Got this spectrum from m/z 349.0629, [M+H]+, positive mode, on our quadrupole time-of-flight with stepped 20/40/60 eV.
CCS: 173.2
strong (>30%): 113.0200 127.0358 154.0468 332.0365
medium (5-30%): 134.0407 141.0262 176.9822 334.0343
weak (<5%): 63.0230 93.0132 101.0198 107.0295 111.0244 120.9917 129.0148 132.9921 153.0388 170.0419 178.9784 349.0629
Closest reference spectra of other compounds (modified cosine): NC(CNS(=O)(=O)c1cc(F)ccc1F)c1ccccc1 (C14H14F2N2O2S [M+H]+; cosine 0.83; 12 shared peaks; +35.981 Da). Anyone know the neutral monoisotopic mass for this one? 348.0556. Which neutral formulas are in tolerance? C14H12F4N2O2S (+0.2 ppm), C17H14FO5P (-1.9 ppm), C15H15ClF2O5 (-5.7 ppm); 132 CHNOPSFCl formulas within 10 ppm. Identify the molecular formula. C14H12F4N2O2S. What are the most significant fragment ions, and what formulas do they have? 332.0365 C14H10F4NO2S+, 176.9822 C6H3F2O2S+, 154.0468 C8H6F2N+, 132.9921 C5H3F2S+, 127.0358 C7H5F2+, 113.0200 C6H3F2+. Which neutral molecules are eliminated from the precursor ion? H3N (ammonia) to 332.0365. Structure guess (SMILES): c1c(F)ccc(C(N)CNS(=O)(=O)c2cccc(F)c2F)c1F.
